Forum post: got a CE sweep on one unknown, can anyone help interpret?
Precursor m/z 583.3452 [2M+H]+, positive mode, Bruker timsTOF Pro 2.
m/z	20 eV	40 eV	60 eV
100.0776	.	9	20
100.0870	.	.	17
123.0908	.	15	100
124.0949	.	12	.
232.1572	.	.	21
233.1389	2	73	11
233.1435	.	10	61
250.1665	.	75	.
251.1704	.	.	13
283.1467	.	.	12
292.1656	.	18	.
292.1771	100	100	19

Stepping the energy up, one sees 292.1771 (C14H22N5O2+) lose its lead to 123.0908 (C7H11N2+).
- For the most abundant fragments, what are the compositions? 292.1771 C14H22N5O2+; 250.1665 C12H20N5O+; 233.1389 C12H17N4O+; 232.1572 C12H18N5+; 123.0908 C7H11N2+; 100.0870 C4H10N3+; 100.0776 C5H10NO+
- Deduce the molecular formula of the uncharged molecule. C14H21N5O2
- What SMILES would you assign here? CC(=O)NC(C)(C)c1noc(C(C)c2c(C)n[nH]c2C)n1
- Compound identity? N-(2-{5-[1-(3,5-dimethyl-1H-pyrazol-4-yl)ethyl]-1,2,4-oxadiazol-3-yl}propan-2-yl)acetamide
